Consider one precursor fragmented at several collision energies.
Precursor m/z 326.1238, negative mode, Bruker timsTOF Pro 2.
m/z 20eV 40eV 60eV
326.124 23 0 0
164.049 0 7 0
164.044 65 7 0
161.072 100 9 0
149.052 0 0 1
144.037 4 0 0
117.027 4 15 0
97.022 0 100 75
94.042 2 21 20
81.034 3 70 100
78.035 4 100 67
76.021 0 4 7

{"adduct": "[M-H]-", "fragments": "164.044 C5H5F3N3-, 161.072 C9H9N2O-, 78.035 C5H4N-", "formula": "C14H16F3N5O", "smiles": "CCC(NC(=O)Nc1cnn(CC(F)(F)F)c1)c1ccncc1"}
